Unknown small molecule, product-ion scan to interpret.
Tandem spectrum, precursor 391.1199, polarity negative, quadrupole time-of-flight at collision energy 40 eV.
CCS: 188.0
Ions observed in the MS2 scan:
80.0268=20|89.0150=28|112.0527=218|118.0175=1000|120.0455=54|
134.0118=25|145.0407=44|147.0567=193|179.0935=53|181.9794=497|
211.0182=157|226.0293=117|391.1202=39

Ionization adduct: [M-H]-. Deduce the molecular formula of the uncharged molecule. C16H20N6O4S. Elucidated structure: c1nc2onc(CC)c2cc1S(=O)(=O)NC1CCCn2nc(COC)nc21.
